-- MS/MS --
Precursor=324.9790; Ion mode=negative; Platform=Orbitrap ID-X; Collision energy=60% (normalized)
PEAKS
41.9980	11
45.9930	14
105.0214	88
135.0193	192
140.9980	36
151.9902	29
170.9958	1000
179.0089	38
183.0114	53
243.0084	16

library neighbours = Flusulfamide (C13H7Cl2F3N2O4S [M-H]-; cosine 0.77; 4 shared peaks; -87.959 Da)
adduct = [M-H]-
formula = C13H8Cl2N2O4
fragments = 135.0193 C6H3N2O2-
class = Anilides
groups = amide, phenol, nitro, benzene ring, aryl chloride
smiles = c1c(Cl)ccc(O)c1C(=O)Nc1ccc([N+](=O)[O-])cc1Cl
name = niclosamide
